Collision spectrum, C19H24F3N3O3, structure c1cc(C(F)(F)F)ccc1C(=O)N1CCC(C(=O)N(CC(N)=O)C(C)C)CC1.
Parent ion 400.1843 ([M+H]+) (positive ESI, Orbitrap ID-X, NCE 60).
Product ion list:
1) 72.081   11.2
2) 145.026   2.3
3) 173.021   100.0
4) 202.047   4.5
5) 256.094   9.6
